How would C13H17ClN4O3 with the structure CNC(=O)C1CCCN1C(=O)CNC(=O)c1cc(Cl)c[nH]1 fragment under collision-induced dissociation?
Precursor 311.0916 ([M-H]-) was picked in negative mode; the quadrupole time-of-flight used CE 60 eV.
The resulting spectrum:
> 30 %: 99.9965 [C4H3ClN-]	124.9918 [C5H2ClN2-]	155.0013 [C6H4ClN2O-] | 5–30 %: 98.9880 [C4H2ClN-]	99.0563 [C4H7N2O-]	125.0718 [C6H9N2O-]	126.9832	127.0874 [C6H11N2O-]	153.0667 [C7H9N2O2-] | ≤ 5 %: 87.0566 [C3H7N2O-]	139.0070 [C6H4ClN2-]
CCS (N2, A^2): 170.4
